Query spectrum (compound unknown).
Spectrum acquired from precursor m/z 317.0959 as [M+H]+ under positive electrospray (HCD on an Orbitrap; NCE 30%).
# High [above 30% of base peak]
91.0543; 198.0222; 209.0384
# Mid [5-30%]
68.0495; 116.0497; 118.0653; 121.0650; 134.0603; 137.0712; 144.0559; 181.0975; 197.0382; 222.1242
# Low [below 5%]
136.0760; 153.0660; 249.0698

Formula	C16H16N2O3S
Smiles	Cc1cccc(S(=O)(=O)N2CC3C4C=CC(O4)C3C2)c1C#N
